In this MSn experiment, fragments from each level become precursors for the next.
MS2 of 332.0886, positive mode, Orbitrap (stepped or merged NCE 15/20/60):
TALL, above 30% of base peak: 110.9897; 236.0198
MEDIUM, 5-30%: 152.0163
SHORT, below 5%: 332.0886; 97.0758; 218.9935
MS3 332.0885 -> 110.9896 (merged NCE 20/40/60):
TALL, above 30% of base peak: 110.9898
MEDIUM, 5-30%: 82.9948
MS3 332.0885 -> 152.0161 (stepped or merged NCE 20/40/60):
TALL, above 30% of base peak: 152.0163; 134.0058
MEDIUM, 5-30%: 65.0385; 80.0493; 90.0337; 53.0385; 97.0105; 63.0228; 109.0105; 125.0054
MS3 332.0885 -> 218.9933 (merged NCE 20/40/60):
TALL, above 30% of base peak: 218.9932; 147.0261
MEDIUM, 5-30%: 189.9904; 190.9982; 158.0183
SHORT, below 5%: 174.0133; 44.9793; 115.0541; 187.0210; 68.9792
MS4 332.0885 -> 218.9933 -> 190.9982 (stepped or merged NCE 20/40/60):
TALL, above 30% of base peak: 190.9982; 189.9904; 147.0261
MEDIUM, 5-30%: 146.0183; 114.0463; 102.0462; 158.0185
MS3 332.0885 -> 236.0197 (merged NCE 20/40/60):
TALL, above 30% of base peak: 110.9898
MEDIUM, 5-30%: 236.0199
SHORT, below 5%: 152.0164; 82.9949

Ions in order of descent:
C16H18N3OS2+ -(C11H15N3S)-> C5H3OS+
C16H18N3OS2+ -(C9H12N2S)-> C7H6NOS+
C16H18N3OS2+ -(C5H11N3)-> C11H7OS2+ -(CO)-> C10H7S2+
C16H18N3OS2+ -(C5H8N2)-> C11H10NOS2+
{"adduct": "[M+H]+", "formula": "C16H17N3OS2", "smiles": "c1c(C)nn(C(CNC(=O)c2cccs2)c2cccs2)c1C"}
